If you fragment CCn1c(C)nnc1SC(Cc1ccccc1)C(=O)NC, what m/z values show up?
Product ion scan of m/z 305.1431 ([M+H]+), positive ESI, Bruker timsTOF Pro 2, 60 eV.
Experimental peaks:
[77.039:0.74] <C6H5+>
[79.054:0.28] <C6H7+>
[84.056:0.10] <C3H6N3+>
[91.055:0.97] <C7H7+>
[103.055:1.00] <C8H7+>
[105.070:0.63] <C8H9+>
[116.028:0.49] <C3H6N3S+>
[134.097:0.16] <C9H12N+>
[135.027:0.15] <C8H7S+>
[144.059:0.12] <C5H10N3S+>
CCS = 167.3
